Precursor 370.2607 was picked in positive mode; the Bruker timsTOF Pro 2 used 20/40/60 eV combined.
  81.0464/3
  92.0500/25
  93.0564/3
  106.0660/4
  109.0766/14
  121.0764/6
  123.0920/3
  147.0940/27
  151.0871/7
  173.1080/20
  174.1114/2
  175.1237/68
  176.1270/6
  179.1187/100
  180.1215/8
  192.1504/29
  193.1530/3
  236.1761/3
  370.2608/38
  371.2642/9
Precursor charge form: [M+H]+
Candidate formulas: C13H33ClFN9 (+0.7 ppm), C21H31N5O (+1.5 ppm), C15H36ClN5O3 (+7.5 ppm); 19 CHNOPSFCl formulas within 10 ppm
State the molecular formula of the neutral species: C21H31N5O
What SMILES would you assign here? CCn1cc(C2OCCCC2NC2CCN(Cc3ccncc3)CC2)cn1
